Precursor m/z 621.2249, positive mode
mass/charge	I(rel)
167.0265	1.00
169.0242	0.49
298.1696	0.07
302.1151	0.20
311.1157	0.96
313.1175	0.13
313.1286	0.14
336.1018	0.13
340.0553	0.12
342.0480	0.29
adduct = [2M+H]+
formula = C15H19ClN2O3
fragments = 311.1157 C15H20ClN2O3+, 167.0265 C9H8ClO+
groups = amide, alcohol, benzene ring, piperidine, aryl chloride
smiles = Cc1cc(C(=O)N2CCCC(O)(C(N)=O)C2)c(C)cc1Cl
instrument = Bruker timsTOF Pro 2
collision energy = 40 eV
ccs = 233.7
